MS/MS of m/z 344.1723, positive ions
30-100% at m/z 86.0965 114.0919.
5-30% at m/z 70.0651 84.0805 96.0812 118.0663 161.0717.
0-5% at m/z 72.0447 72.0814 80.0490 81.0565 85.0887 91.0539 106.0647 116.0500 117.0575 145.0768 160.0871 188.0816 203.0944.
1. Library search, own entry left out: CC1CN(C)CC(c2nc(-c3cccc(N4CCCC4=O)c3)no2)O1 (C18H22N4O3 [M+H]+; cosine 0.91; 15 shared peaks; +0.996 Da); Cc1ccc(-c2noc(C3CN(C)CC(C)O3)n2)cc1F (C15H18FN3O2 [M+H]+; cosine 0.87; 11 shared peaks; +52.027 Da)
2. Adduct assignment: [M+H]+
3. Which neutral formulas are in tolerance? C14H30FNO3S2 (-0.3 ppm), C17H21N5O3 (+1.7 ppm), C15H23F2N5S (+2.3 ppm), C15H31Cl2NO3 (-9.0 ppm); 41 CHNOPSFCl formulas within 10 ppm
4. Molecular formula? C17H21N5O3
5. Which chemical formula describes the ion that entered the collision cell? C17H22N5O3+
6. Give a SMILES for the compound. CC1CN(C)CC(c2nc(-c3cccc(N4CCNC4=O)c3)no2)O1
7. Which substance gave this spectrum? 1-(3-{5-[(2R,6R)-4,6-dimethylmorpholin-2-yl]-1,2,4-oxadiazol-3-yl}phenyl)imidazolidin-2-one
8. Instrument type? Bruker timsTOF Pro 2
9. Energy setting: 60 eV
10. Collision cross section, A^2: 177.9
